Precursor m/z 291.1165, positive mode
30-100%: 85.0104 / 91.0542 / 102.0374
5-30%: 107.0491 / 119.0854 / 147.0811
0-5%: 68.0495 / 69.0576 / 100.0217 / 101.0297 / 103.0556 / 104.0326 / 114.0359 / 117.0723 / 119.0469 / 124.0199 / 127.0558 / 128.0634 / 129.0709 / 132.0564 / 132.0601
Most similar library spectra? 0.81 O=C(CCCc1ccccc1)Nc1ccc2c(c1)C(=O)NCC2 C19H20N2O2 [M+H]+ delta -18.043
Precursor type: [M+H-H2O]+
Which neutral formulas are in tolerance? C15H20N2O3S (+1.1 ppm), C12H19ClF2N4O (-5.7 ppm), C7H19ClF2N6O3 (+7.4 ppm); 43 CHNOPSFCl formulas within 10 ppm
Elemental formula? C15H20N2O3S
PRECURSOR_FORMULA: C15H19N2O2S+
Which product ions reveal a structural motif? 91.0542 = benzyl/tropylium
Moieties: urea, benzene ring
Structure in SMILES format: C=CCOc1ccccc1CNC(=O)NC1CCS(=O)C1
MS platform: Bruker timsTOF Pro 2
Which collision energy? 40 eV
Collision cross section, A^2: 161.4
